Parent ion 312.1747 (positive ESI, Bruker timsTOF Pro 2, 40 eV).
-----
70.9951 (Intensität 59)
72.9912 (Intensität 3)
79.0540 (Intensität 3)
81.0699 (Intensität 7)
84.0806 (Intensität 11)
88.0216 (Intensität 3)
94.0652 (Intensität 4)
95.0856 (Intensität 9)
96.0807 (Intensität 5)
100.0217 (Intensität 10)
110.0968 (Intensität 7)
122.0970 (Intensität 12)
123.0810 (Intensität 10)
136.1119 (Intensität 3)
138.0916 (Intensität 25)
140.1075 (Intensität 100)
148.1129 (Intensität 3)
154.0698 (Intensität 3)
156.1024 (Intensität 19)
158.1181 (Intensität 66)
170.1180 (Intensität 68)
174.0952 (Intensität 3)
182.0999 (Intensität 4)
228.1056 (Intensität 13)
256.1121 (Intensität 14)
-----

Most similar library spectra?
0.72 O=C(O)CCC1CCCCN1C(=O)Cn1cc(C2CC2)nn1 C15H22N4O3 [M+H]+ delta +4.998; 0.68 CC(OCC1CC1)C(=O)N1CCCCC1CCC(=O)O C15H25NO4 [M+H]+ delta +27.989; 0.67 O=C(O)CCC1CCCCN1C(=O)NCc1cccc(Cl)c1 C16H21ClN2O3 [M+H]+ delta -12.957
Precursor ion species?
[M+H]+
What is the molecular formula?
C15H25N3O2S
Peak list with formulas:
256.1121 C11H18N3O2S+, 170.1180 C9H16NO2+, 158.1181 C8H16NO2+, 156.1024 C8H14NO2+, 140.1075 C8H14NO+, 138.0916 C8H12NO+, 122.0970 C8H12N+, 84.0806 C5H10N+
Characteristic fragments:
84.0806 = tetrahydropyridinium (piperidine type)
Proposed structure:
CC(C)(C)OC(=O)CCC1CCCCN1Cc1csnn1
